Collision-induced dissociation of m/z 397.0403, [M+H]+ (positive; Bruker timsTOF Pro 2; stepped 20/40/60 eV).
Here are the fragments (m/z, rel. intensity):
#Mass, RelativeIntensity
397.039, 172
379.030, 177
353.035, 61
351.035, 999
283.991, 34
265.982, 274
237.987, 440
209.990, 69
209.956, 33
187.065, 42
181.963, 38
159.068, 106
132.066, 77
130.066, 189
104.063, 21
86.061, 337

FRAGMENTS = 379.030 C16H16BrN2O4+; 351.035 C15H16BrN2O3+; 265.982 C11H9BrNO2+; 237.987 C10H9BrNO+; 187.065 C11H9NO2+; 159.068 C10H9NO+; 130.066 C9H8N+; 86.061 C4H8NO+
NEUTRAL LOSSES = H2O (water) to 379.030; CH2O2 (formic acid (or H2O + CO)) to 351.035
FORMULA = C16H17BrN2O5
RDBE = 9
SMILES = O=C(O)C1COCCN1C(=O)C1CCN(c2ccccc2Br)C1=O
NAME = 4-[1-(2-bromophenyl)-2-oxopyrrolidine-3-carbonyl]morpholine-3-carboxylic acid
